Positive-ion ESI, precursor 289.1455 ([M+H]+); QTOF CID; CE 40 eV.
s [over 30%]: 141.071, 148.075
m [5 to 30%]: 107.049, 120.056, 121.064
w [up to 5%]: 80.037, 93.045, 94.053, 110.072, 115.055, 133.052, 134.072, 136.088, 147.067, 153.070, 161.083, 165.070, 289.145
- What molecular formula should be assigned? C18H16N4
- What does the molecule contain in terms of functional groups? benzene ring; pyridine; pyrazole
- Compound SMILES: Cc1n[nH]c2ncc(NCc3cccc4ccccc34)cc12
- Chemical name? 3-methyl-N-[(naphthalen-1-yl)methyl]-1H-pyrazolo[3,4-b]pyridin-5-amine
